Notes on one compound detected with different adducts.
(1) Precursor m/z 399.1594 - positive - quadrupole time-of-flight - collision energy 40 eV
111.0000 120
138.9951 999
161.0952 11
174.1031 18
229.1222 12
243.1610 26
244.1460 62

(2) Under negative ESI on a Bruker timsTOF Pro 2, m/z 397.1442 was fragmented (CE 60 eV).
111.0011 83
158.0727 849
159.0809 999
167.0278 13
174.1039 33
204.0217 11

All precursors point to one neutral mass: 398.1521 from 399.1594 as [M+H]+, 398.1515 from 397.1442 as [M-H]-.
Identify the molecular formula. C21H23ClN4O2. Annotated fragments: from the [M+H]+ precursor, 138.9951 C7H4ClO+; 111.0000 C6H4Cl+. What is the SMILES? Cc1cc(NC(=O)CCCNC(=O)c2ccc(Cl)cc2)c(C#N)cc1N(C)C. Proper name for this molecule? 4-[(4-chlorophenyl)formamido]-N-[2-cyano-4-(dimethylamino)-5-methylphenyl]butanamide.
